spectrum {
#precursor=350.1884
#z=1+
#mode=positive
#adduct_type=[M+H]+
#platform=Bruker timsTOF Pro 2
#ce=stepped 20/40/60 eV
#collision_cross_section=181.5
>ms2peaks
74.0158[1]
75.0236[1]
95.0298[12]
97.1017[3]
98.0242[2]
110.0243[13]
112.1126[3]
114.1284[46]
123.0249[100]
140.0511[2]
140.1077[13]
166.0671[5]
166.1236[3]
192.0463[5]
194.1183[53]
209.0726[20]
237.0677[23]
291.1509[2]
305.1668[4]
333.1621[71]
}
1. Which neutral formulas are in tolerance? C18H24FN3O3 (+2.7 ppm), C10H23N9O5 (-3.1 ppm), C16H24ClN7 (+8.5 ppm); 39 CHNOPSFCl formulas within 10 ppm
2. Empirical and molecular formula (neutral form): C18H24FN3O3
3. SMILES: CC1CCCN(C(=O)C(CC(N)=O)NC(=O)c2ccccc2F)CC1
